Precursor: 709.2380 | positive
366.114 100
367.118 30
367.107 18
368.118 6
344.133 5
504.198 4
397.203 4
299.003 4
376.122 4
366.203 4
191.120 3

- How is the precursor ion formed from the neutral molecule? [2M+Na]+
- Chemical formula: C19H21NO3S
- Annotate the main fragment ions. 366.114 C19H21NNaO3S+
- Instrument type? Bruker timsTOF Pro 2
- Which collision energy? 40 eV
- CCS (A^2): 289.4
